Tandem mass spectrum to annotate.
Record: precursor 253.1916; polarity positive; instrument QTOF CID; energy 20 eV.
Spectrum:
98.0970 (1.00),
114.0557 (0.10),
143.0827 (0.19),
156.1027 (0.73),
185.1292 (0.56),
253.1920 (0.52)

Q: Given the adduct [M+H]+, what is the neutral mass? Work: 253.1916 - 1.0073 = 252.1843 Da.
Entry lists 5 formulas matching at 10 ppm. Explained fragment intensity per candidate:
C7H24N8S -0.6 ppm, 89%
C14H24N2O2 +2.2 ppm, 100%
C7H21FN8O +8.3 ppm, 89%
m/z 143.0827 fits C6H11N2O2+ from C14H24N2O2 but has no sub-formula in C7H24N8S.
Fragment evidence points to C14H24N2O2; deviation +2.2 ppm, 4 rings plus double bonds.
My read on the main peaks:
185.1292 C9H17N2O2+, loss of C5H8
156.1027 C8H14NO2+, loss of C6H11N
143.0827 C6H11N2O2+, loss of C8H14
114.0557 C5H8NO2+, loss of C9H17N
98.0970 C6H12N+, loss of C8H13NO2
Interpreted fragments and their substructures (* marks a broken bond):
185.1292 *N1CC(C(=O)N(C)C(C)C)CC1=O
156.1027 *C(=O)CC(*)C(=O)N(C)C(C)C
143.0827 *N(C)C(=O)C1CC(=O)N(*)C1
114.0557 *C(=O)C1CC(=O)N(*)C1
Taken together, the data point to CC(C)N(C)C(=O)C1CC(=O)N(C2CCCC2)C1 (C14H24N2O2).
